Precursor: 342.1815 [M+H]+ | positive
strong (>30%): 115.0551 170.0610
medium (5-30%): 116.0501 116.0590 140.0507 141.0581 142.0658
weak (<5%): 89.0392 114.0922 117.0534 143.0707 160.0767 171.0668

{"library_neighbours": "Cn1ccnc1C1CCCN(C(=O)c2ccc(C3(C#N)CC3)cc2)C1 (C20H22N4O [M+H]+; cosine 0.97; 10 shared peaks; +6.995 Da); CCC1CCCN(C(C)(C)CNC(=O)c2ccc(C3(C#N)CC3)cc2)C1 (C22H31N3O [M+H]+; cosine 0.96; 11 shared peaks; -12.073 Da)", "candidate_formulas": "C19H23N3O3 (+0.8 ppm), C12H29ClN5O2P (-1.5 ppm), C14H26F3N3OS (-1.9 ppm), C14H24ClN7O (+3.3 ppm), C10H28N7O2PS (-6.0 ppm); 42 CHNOPSFCl formulas within 10 ppm", "formula": "C19H23N3O3", "fragments": "170.0610 C11H8NO+, 142.0658 C10H8N+, 141.0581 C10H7N+, 140.0507 C10H6N+, 116.0501 C8H6N+, 115.0551 C9H7+, 89.0392 C7H5+", "smiles": "CNC(=O)C1(COC)CCCN1C(=O)c1ccc(C2(C#N)CC2)cc1", "name": "1-[4-(1-cyanocyclopropyl)benzoyl]-2-(methoxymethyl)-N-methylpyrrolidine-2-carboxamide", "instrument": "Bruker timsTOF Pro 2", "collision_energy": "60 eV", "ccs": "188.6"}
